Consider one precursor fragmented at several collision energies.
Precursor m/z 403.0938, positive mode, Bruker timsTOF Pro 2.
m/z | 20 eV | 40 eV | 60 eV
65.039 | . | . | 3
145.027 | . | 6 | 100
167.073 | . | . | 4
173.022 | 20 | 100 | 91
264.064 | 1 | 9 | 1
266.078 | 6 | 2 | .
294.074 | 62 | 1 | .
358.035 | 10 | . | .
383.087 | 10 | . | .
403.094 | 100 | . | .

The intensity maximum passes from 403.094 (C17H18F3N2O4S+) at low energy to 145.027 (C7H4F3+) at high energy.
Adduct: [M+H]+
Annotate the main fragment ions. 294.074 C15H11F3NO2+, 173.022 C8H4F3O+, 145.027 C7H4F3+
What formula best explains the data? C17H17F3N2O4S
Elucidated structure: COc1ccc(NC(=O)c2ccc(C(F)(F)F)cc2)cc1S(=O)(=O)N(C)C
